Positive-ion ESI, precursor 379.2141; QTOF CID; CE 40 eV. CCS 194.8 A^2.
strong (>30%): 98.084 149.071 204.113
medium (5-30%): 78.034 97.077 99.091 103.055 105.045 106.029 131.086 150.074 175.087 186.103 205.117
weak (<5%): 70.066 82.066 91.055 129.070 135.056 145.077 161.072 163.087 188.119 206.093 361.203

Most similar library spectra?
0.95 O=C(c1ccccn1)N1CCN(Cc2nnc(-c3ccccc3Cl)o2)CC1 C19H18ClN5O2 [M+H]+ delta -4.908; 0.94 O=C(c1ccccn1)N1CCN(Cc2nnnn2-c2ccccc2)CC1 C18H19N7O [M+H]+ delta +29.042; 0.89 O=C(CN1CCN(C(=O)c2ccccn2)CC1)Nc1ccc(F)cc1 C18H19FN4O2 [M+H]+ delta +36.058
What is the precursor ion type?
[M+H]+
What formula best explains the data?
C22H26N4O2
Fragment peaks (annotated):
204.113 C11H14N3O+; 149.071 C8H9N2O+; 98.084 C5H10N2+
What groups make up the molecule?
amide; tertiary amine; benzene ring; pyridine; piperazine
Annotation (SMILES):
C1CN(C(=O)c2ccccn2)CCN1CC(=O)NCC1(c2ccccc2)CC1
Name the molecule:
N-[(1-phenylcyclopropyl)methyl]-2-[4-(pyridine-2-carbonyl)piperazin-1-yl]acetamide
